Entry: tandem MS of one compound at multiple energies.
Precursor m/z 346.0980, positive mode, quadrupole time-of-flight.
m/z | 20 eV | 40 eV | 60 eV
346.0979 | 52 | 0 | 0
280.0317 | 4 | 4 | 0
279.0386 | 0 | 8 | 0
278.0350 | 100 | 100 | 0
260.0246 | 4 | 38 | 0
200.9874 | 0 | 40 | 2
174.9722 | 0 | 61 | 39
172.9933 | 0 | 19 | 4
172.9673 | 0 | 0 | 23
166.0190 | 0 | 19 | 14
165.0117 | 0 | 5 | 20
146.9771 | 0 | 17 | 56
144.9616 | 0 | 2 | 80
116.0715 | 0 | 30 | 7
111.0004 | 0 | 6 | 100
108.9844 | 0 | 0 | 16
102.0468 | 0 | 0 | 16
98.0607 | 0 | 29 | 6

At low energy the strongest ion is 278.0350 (C11H14Cl2NO3+), but at high energy 111.0004 (C6H4Cl+) outgrows it.
adduct: [M+H]+
fragments: 278.0350 C11H14Cl2NO3+; 260.0246 C11H12Cl2NO2+; 200.9874 C9H7Cl2O+; 174.9722 C7H5Cl2O+; 172.9933 C8H7Cl2+; 165.0117 C9H6ClO+; 146.9771 C6H5Cl2+; 144.9616 C6H3Cl2+
formula: C16H21Cl2NO3
smiles: OC(CNC1COC2(CCC2)C1)COc1cccc(Cl)c1Cl
